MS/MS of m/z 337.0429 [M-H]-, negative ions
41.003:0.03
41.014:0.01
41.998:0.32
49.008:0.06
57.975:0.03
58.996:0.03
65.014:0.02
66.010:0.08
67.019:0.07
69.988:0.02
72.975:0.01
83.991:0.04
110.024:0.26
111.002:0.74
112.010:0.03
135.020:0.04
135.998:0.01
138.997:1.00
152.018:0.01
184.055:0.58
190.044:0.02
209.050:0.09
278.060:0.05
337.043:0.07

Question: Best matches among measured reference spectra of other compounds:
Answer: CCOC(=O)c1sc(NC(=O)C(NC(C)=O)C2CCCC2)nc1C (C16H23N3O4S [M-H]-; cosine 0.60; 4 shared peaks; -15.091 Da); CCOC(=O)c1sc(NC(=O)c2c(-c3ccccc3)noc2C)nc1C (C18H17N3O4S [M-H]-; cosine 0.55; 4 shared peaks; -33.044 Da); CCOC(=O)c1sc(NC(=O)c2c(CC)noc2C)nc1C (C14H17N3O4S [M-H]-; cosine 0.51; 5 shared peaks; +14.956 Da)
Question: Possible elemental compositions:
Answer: C10H18ClF3N2OS2 (+0.2 ppm), C13H14N4O3S2 (-1.6 ppm), C12H14Cl2F2N4O (-3.2 ppm), C9H17ClF2N2O5S (-3.8 ppm), C13H17ClFO5P (+4.6 ppm); 63 CHNOPSFCl formulas within 5 ppm
Question: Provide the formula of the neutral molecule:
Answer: C13H14N4O3S2
Question: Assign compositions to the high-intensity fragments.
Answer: 184.055 C7H10N3OS-, 138.997 C5H3N2OS-, 111.002 C4H3N2S-, 110.024 C5H4NO2-, 41.998 CNO-
Question: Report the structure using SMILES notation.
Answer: Cc1nc(NC(=S)NC(=O)c2ccco2)sc1C(=O)N(C)C
Question: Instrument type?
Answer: Orbitrap ID-X, MSn scans merged into one pseudo-MS2
Question: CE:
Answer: merged NCE 15/20/40/60
